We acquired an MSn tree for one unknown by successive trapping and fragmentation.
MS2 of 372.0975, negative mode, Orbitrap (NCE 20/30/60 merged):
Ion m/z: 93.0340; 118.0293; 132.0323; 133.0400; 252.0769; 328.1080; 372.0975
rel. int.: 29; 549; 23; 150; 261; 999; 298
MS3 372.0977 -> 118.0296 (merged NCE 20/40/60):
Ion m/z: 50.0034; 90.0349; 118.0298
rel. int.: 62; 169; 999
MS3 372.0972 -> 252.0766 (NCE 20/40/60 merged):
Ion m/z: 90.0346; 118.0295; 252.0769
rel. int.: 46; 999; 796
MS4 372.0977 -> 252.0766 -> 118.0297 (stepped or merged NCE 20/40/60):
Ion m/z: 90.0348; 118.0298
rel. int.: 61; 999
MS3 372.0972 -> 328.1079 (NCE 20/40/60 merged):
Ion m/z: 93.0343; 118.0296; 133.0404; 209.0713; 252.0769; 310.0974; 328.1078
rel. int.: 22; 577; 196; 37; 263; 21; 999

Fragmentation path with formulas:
C21H14N3O4- -(C7H4O2)-> C14H10N3O2-
C21H14N3O4- -(CO2)-> C20H14N3O2-
What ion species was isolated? [M-H]-
Which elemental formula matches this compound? C21H15N3O4
What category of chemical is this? Triazoles
Name: Deferasirox
Structure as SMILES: O=C(O)c1ccc(-n2nc(-c3ccccc3O)nc2-c2ccccc2O)cc1
